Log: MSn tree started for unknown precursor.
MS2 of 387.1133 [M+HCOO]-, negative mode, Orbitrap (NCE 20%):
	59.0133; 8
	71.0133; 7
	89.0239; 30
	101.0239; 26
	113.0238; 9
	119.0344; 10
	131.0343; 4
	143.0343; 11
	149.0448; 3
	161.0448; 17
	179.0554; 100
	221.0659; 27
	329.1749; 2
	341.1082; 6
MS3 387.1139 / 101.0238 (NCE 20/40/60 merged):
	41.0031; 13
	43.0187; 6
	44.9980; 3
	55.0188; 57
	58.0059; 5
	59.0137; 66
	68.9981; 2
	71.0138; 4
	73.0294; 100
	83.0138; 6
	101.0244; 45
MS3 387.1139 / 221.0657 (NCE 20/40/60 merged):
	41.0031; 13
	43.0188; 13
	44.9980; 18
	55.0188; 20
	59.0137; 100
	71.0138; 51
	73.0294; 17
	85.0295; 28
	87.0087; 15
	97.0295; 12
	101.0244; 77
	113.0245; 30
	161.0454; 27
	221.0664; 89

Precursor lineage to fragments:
C13H23O13-, minus C9H18O10 gives C4H5O3-
C13H23O13-, minus C5H10O6 gives C8H13O7-
{"formula": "C12H22O11", "smiles": "C1(O)C(COC2OC(CO)C(O)C(O)C2O)OC(O)C(O)C1O", "name": "melibiose", "reported_from": "Escherichia coli, Homo sapiens, Gentiana lutea and 4 more"}
